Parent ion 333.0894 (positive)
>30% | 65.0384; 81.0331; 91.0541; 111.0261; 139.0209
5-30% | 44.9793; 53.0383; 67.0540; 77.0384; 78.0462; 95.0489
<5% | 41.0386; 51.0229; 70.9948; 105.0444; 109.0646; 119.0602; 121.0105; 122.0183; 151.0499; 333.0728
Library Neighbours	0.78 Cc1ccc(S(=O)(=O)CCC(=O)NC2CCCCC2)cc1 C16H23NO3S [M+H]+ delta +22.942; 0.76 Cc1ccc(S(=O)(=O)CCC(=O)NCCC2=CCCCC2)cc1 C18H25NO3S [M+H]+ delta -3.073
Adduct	[M+H]+
Neutral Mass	332.0831
Formula	C16H16N2O4S
Diagnostic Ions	77.0384 = phenyl
Smiles	Cc1ccc(S(=O)(=O)c2nc(C)oc2NCc2ccco2)cc1
Instrument	Orbitrap ID-X, MSn scans merged into one pseudo-MS2
Collision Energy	NCE 15/20/40/60 merged
